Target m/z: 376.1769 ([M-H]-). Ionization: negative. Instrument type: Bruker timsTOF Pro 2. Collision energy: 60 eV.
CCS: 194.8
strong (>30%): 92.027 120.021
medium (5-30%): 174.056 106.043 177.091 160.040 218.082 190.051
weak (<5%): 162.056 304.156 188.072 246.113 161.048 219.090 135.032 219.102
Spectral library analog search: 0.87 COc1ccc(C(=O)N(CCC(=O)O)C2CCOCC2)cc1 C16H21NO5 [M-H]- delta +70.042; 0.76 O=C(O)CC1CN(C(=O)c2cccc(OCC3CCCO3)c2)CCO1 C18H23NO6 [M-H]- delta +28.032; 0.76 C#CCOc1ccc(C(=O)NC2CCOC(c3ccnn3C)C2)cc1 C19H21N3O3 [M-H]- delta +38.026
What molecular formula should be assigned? C20H27NO6
Elemental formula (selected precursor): C20H26NO6-
Fragmentation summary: 174.056 C10H8NO2-; 120.021 C7H4O2-; 92.027 C6H4O-
SMILES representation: O=C(O)CCN(C(=O)c1ccc(OCC2CCCO2)cc1)C1CCOCC1
